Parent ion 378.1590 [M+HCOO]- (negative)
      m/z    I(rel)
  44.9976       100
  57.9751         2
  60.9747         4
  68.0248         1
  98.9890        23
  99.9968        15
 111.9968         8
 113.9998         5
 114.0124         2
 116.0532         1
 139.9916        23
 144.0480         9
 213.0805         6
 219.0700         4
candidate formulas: C17H24N3O2P (+0.6 ppm), C16H28FNOS2 (+3.5 ppm), C13H24ClF4N3 (+3.9 ppm), C16H23N5OS (-4.6 ppm); 17 CHNOPSFCl formulas within 5 ppm
formula: C16H23N5OS
fragments: 219.0700 C10H11N4S-, 213.0805 C8H13N4OS-, 144.0480 C6H10NOS-, 139.9916 C4H2N3OS-, 113.9998 C2H2N4S-, 111.9968 C3H2N3S-, 99.9968 C2H2N3S-, 98.9890 C2HN3S-
groups: amide; thioether; benzene ring
smiles: Cc1ccc(CNn2cnnc2SCC(=O)NC(C)(C)C)cc1
instrument: Orbitrap ID-X
collision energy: 60% (normalized)
